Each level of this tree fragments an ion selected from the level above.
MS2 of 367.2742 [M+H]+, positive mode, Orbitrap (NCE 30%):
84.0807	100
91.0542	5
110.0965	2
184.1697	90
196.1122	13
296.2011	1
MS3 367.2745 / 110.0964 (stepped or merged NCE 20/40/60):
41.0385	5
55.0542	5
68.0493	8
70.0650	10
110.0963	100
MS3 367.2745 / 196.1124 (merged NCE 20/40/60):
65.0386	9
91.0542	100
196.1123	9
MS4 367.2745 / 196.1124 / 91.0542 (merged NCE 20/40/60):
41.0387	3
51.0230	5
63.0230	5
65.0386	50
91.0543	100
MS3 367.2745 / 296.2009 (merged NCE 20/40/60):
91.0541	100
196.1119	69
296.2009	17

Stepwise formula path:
C24H35N2O+, minus C17H23NO gives C7H12N+
C24H35N2O+, minus C10H21NO gives C14H14N+, minus C7H7N gives C7H7+
C24H35N2O+, minus C4H9N gives C20H26NO+
1. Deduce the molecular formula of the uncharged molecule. C24H34N2O
2. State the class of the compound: Benzene and substituted derivatives / Phenylmethylamines
3. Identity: bepridil
4. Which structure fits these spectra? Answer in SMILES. CC(C)COCC(CN(Cc1ccccc1)c1ccccc1)N1CCCC1
